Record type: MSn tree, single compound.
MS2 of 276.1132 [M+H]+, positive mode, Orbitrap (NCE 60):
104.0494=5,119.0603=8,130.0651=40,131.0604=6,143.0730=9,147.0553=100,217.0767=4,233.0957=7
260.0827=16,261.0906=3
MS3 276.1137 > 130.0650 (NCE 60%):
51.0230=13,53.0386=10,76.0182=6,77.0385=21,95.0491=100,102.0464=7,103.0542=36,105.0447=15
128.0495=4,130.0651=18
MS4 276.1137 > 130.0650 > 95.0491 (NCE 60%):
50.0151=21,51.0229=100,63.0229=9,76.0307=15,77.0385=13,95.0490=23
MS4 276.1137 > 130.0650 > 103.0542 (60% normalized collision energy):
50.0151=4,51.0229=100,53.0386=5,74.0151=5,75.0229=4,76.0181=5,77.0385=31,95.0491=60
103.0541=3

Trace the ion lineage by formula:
C17H14N3O+ -(C8H6N2O)-> C9H8N+ -(CHN)-> C8H7+
FORMULA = C17H13N3O
SMILES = Cn1cc(C=C2C(=O)Nc3cccnc32)c2ccccc21
